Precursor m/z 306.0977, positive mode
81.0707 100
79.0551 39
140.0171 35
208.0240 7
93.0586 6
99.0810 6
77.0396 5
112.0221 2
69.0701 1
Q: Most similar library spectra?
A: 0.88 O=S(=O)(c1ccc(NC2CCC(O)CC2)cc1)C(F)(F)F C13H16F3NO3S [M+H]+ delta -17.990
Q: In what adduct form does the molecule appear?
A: [M+H]+
Q: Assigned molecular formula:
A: C13H17F2NO3S
Q: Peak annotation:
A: 208.0240 C7H8F2NO2S+, 99.0810 C6H11O+, 81.0707 C6H9+
Q: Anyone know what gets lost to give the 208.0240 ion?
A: C6H10O
Q: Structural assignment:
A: O=S(=O)(c1ccccc1NC1CCCOCC1)C(F)F
Q: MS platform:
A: Bruker timsTOF Pro 2
Q: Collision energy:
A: 40 eV
Q: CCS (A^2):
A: 159.6
